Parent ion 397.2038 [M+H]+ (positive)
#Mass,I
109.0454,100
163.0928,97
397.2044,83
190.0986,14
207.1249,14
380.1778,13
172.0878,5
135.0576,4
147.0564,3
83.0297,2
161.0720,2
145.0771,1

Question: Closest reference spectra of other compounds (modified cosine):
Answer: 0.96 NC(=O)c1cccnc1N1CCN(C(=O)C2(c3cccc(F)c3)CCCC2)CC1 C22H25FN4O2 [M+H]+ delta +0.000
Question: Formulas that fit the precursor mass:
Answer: C22H25FN4O2 (+0.9 ppm), C21H32O5S (-1.3 ppm), C19H31F3O3S (+4.9 ppm); 81 CHNOPSFCl formulas within 10 ppm
Question: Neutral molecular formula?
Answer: C22H25FN4O2
Question: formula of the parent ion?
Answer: C22H26FN4O2+
Question: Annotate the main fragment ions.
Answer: 380.1778 C22H23FN3O2+; 163.0928 C11H12F+; 109.0454 C7H6F+
Question: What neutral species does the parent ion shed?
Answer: H3N (ammonia) to 380.1778
Question: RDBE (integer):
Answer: 12
Question: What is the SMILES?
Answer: NC(=O)c1cccnc1N1CCN(C(=O)C2(c3ccc(F)cc3)CCCC2)CC1
Question: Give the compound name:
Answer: 2-{4-[1-(4-fluorophenyl)cyclopentanecarbonyl]piperazin-1-yl}pyridine-3-carboxamide
Question: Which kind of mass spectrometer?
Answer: Bruker timsTOF Pro 2
Question: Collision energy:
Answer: 20/40/60 eV combined
Question: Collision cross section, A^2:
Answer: 193.1
